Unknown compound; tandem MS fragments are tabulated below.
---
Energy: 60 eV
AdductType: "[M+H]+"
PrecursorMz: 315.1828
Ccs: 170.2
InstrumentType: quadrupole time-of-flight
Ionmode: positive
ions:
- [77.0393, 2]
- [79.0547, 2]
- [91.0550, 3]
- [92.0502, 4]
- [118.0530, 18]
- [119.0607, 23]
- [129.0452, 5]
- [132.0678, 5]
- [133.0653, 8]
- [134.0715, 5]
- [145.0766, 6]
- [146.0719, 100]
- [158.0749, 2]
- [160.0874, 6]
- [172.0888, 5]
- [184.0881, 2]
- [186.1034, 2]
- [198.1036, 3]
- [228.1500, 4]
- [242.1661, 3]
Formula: C17H22N4O2
Groups: amide, aniline nitrogen, benzene ring, piperidine, imidazole
Smiles: N1(c2nc3ccccc3[nH]2)CCC(C2CCC(C(N)=O)O2)CC1
Name: (2R,5S)-5-[1-(1H-1,3-benzodiazol-2-yl)piperidin-4-yl]oxolane-2-carboxamide
